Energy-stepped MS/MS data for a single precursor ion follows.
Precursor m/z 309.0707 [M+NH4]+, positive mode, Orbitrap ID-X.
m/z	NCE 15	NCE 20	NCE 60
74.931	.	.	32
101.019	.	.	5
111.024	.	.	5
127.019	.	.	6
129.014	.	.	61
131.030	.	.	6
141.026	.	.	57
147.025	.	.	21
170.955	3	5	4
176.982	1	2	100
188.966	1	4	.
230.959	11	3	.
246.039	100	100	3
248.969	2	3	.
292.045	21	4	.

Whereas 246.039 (C10H10F2NO2S+) is the most intense fragment under gentle conditions, 176.982 (C6H3F2O2S+) prevails under harsh ones.
{"fragments": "292.045 C11H12F2NO4S+; 246.039 C10H10F2NO2S+; 176.982 C6H3F2O2S+", "formula": "C11H11F2NO4S", "smiles": "O=C(O)C1CCCN1S(=O)(=O)c1c(F)cccc1F"}
